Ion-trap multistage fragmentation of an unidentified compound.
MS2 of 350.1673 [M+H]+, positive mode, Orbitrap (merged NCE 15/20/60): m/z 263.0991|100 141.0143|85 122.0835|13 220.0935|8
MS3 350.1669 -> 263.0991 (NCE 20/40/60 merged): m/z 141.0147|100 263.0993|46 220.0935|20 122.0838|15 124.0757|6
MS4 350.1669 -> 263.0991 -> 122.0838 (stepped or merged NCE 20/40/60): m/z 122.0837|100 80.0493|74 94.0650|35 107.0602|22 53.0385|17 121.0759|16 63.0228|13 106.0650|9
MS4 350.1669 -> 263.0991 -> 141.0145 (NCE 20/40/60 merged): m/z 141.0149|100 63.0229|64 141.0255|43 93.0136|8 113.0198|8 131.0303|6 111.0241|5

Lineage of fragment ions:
C18H22F2N3O2+ -(C4H9NO)-> C14H13F2N2O+ -(C7H3F2O)-> C7H10N2+
C18H22F2N3O2+ -(C4H9NO)-> C14H13F2N2O+ -(C7H10N2)-> C7H3F2O+
1. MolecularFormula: C18H21F2N3O2
2. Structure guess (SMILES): c1cc(F)c(C(=O)NCC(c2cccn2C)N2CCOCC2)c(F)c1
